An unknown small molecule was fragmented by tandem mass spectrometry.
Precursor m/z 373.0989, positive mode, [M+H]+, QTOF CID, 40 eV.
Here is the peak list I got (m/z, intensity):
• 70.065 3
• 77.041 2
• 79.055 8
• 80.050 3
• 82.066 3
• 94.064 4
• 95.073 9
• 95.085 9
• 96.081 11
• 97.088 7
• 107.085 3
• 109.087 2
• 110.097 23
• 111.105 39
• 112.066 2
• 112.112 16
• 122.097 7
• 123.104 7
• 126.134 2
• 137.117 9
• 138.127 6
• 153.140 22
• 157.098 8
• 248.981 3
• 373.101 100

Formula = C16H21ClN2O4S
Smiles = CN1CCCC2(CCN(S(=O)(=O)c3ccc(C(=O)O)cc3Cl)C2)C1
